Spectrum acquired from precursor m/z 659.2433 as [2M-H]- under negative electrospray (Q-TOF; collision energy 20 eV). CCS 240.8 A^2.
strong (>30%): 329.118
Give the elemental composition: C14H22N2O5S. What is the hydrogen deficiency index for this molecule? 5.
